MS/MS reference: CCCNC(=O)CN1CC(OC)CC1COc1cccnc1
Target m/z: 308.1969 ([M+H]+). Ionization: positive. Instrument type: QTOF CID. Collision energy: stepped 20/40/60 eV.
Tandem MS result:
MAJOR (above 30% of base peak): m/z 213.1604 [C11H21N2O2+]
MODERATE (5-30%): m/z 94.0655 [C6H8N+]; 97.0651 [C6H9O+]; 86.0603 [C4H8NO+]; 181.1340 [C10H17N2O+]; 126.0914 [C7H12NO+]; 67.0546 [C5H7+]
MINOR (below 5%): m/z 96.0811 [C6H10N+]; 172.1213 [C8H16N2O2+]; 100.0758 [C5H10NO+]; 308.1971 [C16H26N3O3+]; 142.0864 [C7H12NO2+]; 98.0603 [C5H8NO+]
Ion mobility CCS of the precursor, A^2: 170.8
